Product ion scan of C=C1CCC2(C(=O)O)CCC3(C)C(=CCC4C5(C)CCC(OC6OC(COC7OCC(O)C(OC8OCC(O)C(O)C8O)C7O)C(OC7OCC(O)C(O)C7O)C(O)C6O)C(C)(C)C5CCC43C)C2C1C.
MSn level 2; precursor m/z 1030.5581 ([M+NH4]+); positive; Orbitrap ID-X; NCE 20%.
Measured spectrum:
97.0282, 39 C5H5O2+; 115.0388, 56 C5H7O3+; 133.0494, 14 C5H9O4+; 145.0496, 10 C6H9O4+; 211.0602, 39; 229.0707, 49 C10H13O6+; 241.0708, 11; 247.0811, 11 C10H15O7+; 259.0810, 32 C11H15O7+; 265.0917, 68 C10H17O8+; 295.1027, 100 C11H19O9+; 437.3420, 27 C30H45O2+
